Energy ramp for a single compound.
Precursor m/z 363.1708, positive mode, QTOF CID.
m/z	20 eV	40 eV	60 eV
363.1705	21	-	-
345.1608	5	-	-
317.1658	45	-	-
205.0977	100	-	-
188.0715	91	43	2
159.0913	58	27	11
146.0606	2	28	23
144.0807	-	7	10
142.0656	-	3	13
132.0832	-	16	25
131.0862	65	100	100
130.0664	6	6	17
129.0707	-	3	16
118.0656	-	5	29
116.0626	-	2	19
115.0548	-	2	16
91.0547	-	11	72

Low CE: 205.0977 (C11H13N2O2+) most intense. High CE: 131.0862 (C10H11+) most intense.
{"adduct": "[M+H]+", "fragments": "317.1658 C21H21N2O+, 205.0977 C11H13N2O2+, 188.0715 C11H10NO2+, 159.0913 C10H11N2+, 146.0606 C9H8NO+, 142.0656 C10H8N+, 132.0832 C9H10N+, 131.0862 C10H11+", "formula": "C22H22N2O3", "smiles": "O=C(NC(Cc1c[nH]c2ccccc12)C(=O)O)C1CCc2ccccc2C1"}
